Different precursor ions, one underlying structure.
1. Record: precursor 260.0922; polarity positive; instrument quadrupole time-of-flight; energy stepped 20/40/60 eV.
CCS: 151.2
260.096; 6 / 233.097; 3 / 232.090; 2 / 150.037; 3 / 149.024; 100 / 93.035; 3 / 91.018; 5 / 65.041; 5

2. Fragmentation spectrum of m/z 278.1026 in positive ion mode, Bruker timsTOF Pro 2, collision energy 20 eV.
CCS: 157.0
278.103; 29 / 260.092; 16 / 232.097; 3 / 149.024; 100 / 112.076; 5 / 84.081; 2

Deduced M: 277.0955 from 260.0922 as [M+H-H2O]+, 277.0953 from 278.1026 as [M+H]+.
- Formula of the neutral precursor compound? C14H15NO5
- Product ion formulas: from the [M+H-H2O]+ precursor, 149.024 C8H5O3+; 91.018 C6H3O+
- Record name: 1-(1,3-dioxaindane-4-carbonyl)piperidine-3-carboxylic acid
- Molecular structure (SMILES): O=C(O)C1CCCN(C(=O)c2cccc3c2OCO3)C1
